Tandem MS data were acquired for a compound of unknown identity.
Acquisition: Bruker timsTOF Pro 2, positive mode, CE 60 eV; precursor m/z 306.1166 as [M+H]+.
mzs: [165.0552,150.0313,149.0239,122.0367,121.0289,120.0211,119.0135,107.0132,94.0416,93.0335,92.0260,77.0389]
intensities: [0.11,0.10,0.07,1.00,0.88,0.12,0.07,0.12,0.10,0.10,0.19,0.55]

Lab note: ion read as [M+H]+, so M = 306.1166 - 1.0073 = 305.1093 Da.
Formula: C16H19NO3S, +2.5 ppm, RDBE 8 (one of 38 candidates at 10 ppm).
Annotated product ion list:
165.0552 C9H9O3+, loss of C7H11NS
150.0313 C8H6O3+, loss of C8H14NS
122.0367 C7H6O2+, loss of C9H14NOS
121.0289 C7H5O2+, loss of C9H15NOS
120.0211 C7H4O2+, loss of C9H16NOS
94.0416 C6H6O+, loss of C10H14NO2S
93.0335 C6H5O+, loss of C10H15NO2S
92.0260 C6H4O+, loss of C10H16NO2S
77.0389 C6H5+, loss of C10H15NO3S; phenyl
Identified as COc1cccc(C(=O)Nc2sc(C)c(C)c2C)c1OC (molecular formula C16H19NO3S).
